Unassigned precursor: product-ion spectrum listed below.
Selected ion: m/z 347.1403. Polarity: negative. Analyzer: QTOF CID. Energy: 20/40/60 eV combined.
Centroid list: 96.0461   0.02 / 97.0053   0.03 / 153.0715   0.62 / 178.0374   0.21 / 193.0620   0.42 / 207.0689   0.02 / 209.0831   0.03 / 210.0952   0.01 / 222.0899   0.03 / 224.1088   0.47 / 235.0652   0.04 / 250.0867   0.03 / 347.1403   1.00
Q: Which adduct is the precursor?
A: [M-H]-
Q: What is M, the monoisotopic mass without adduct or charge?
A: 348.1474
Q: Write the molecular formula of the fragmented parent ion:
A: C21H19N2O3-
Q: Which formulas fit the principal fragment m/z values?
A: 224.1088 C15H14NO-, 193.0620 C9H9N2O3-, 153.0715 C12H9-
Q: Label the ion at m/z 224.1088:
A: C15H14NO-
Q: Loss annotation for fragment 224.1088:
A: C6H5NO2
Q: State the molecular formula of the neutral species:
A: C21H20N2O3
Q: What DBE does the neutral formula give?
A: 13
Q: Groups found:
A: amide, benzene ring, furan
Q: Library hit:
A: 2-(1-{[1,1'-biphenyl]-4-yl}-N-methylformamido)-N-[(furan-2-yl)methyl]acetamide
Q: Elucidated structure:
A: CN(CC(=O)NCc1ccco1)C(=O)c1ccc(-c2ccccc2)cc1
